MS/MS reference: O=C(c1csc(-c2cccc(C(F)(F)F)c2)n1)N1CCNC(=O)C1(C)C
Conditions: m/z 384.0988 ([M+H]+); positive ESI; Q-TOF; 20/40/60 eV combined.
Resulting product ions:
111.093,"0.02" (C6H11N2+)
112.077,"0.17" (C6H10NO+)
172.038,"0.07"
184.038,"0.03"
228.010,"0.13" (C10H5F3NS+)
235.014,"0.05"
255.020,"0.50" (C11H6F3N2S+)
256.006,"0.59" (C11H5F3NOS+)
274.015,"0.06"
298.063,"0.77" (C13H11F3N3S+)
299.049,"1.00" (C13H10F3N2OS+)
341.057,"0.05" (C15H12F3N2O2S+)
356.105,"0.75" (C16H17F3N3OS+)
366.089,"0.07" (C17H15F3N3OS+)
384.100,"0.30" (C17H17F3N3O2S+)
